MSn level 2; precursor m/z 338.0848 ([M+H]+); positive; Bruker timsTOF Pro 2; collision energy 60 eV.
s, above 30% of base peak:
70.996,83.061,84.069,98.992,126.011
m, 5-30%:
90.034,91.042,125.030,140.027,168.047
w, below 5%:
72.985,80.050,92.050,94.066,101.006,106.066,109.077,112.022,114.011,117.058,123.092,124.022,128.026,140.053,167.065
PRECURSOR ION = C14H17ClN5OS+
FORMULA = C14H16ClN5OS
GROUPS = amide; tertiary amine; pyridine; piperazine; aryl chloride
NAME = 1-[(5-chloropyridin-2-yl)methyl]-4-(4-methyl-1,2,3-thiadiazole-5-carbonyl)piperazine
SMILES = Cc1nnsc1C(=O)N1CCN(Cc2ccc(Cl)cn2)CC1
